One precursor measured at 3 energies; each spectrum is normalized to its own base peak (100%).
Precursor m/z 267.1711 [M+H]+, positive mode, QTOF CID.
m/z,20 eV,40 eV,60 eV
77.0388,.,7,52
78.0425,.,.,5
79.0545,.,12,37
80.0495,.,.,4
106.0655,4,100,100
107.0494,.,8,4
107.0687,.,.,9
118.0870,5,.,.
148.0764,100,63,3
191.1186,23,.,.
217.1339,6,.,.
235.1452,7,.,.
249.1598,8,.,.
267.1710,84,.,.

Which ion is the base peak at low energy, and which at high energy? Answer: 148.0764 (C9H10NO+) and 106.0655 (C7H8N+), respectively.
Q: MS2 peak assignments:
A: 191.1186 C11H15N2O+; 148.0764 C9H10NO+; 106.0655 C7H8N+; 79.0545 C6H7+; 77.0388 C6H5+
Q: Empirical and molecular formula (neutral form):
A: C14H22N2O3
Q: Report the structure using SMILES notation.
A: COCC(O)CN(C)Cc1cccc(NC(C)=O)c1
Q: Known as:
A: N-(3-{[(2-hydroxy-3-methoxypropyl)(methyl)amino]methyl}phenyl)acetamide
